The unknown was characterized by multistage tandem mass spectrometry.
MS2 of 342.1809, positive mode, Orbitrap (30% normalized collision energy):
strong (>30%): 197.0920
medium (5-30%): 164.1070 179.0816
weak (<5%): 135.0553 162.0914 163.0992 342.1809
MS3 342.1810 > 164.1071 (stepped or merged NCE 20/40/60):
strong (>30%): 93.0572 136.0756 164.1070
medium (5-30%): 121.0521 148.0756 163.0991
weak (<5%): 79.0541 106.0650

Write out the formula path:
C19H24N3O3+ -(C9H10N2O2)-> C10H14NO+
ADDUCT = [M+H]+
FORMULA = C19H23N3O3
SMILES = COc1ccc2c(c1)CCCN2C(=O)c1n[nH]c2c1CC(C)OC2C
